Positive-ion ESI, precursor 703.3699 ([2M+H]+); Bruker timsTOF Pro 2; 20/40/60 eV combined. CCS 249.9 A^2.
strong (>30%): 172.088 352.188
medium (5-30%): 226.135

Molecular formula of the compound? C18H21N7O. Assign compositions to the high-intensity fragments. 352.188 C18H22N7O+, 226.135 C14H16N3+, 172.088 C10H10N3+. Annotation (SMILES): Cn1cnc(C(=O)N2Cc3cnn(-c4ccccn4)c3CC(C)(C)C2)n1.
